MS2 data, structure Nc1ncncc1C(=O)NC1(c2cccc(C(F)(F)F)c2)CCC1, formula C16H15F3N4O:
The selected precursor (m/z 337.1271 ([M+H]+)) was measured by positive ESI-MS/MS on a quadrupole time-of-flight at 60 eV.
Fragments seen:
mass = [159.0420, 122.0354, 95.0247, 151.0357, 164.0435, 68.0138, 109.0455, 171.0421, 129.0702, 115.0546, 130.0779, 179.0672, 128.0627, 177.0516, 133.0453, 139.0613]
relInt = [100, 99, 72, 55, 47, 28, 25, 23, 21, 21, 19, 14, 12, 11, 8, 8]
